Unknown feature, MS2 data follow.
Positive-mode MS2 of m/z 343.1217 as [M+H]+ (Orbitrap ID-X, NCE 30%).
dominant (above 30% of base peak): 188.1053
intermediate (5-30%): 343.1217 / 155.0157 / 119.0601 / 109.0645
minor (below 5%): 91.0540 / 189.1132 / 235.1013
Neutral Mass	342.1150
Precursor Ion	C17H19N4O2S+
Fragments	188.1053 C10H12N4+; 155.0157 C7H7O2S+; 91.0540 C7H7+
Formula	C17H18N4O2S
Rdbe	11
Groups	aniline nitrogen, benzene ring
Name	3-(3,4-DIMETHYLPHENYL)-1-(4-METHYLBENZENESULFONYL)-1H-1,2,4-TRIAZOL-5-AMINE
Smiles	Cc1ccc(S(=O)(=O)n2nc(-c3ccc(C)c(C)c3)nc2N)cc1
